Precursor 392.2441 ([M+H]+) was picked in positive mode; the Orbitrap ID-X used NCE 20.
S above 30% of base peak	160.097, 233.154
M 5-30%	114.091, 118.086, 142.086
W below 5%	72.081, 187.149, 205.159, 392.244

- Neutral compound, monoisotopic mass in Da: 391.2359
- Which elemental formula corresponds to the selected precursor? C22H34NO5+
- MS2 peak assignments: 233.154 C15H21O2+; 160.097 C7H14NO3+; 142.086 C7H12NO2+; 118.086 C5H12NO2+; 114.091 C6H12NO+
- Suggest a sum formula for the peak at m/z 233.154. C15H21O2+
- Which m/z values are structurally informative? 72.081 = valine immonium
- Assigned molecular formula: C22H33NO5
- Which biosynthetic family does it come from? Terpenoids; Sesquiterpenoids; Drimane sesquiterpenoids
- Functional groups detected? ester, lactone, amide
- Common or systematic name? Berkedrimane A
- In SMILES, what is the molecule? CC(=O)NC(C(=O)OC1CCC(C)(C)C2CC=C3C(=O)OCC3C12C)C(C)C
